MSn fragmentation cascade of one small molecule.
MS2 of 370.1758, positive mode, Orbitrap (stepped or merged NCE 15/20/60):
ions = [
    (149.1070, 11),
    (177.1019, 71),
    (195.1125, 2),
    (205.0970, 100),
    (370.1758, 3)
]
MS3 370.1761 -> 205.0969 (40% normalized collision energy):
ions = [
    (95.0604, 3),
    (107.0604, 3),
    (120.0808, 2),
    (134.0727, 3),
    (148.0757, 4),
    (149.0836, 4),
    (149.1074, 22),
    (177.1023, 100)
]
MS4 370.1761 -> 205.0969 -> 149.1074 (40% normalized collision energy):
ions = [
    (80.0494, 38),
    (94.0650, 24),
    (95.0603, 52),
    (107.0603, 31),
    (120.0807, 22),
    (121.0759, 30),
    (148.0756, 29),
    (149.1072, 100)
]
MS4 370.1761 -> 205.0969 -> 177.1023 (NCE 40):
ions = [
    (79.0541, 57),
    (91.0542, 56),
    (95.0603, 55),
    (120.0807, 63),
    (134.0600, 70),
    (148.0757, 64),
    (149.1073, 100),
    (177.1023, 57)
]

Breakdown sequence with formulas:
C20H24N3O4+ -(C9H11NO2)-> C11H13N2O2+ -(C2O2)-> C9H13N2+
C20H24N3O4+ -(C9H11NO2)-> C11H13N2O2+ -(CO)-> C10H13N2O+
Question: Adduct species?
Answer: [M+H]+
Question: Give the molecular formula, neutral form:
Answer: C20H23N3O4
Question: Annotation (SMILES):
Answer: O=C(Cn1nc2c(cc1=O)CCCCC2)NC(Cc1ccccc1)C(=O)O
